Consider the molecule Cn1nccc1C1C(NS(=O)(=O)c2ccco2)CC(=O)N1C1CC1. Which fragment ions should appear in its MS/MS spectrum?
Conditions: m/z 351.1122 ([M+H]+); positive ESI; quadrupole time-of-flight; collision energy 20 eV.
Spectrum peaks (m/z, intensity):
137.0711,"12" [C7H9N2O+];
161.0712,"6" [C9H9N2O+];
162.0661,"3" [C8H8N3O+];
163.0740,"3";
191.0929,"3" [C9H11N4O+];
204.1138,"3" [C11H14N3O+];
220.1318,"24";
266.0592,"2" [C11H12N3O3S+];
268.0752,"4" [C11H14N3O3S+];
269.0597,"13" [C11H13N2O4S+];
294.0543,"10" [C12H12N3O4S+];
351.1124,"100" [C15H19N4O4S+]
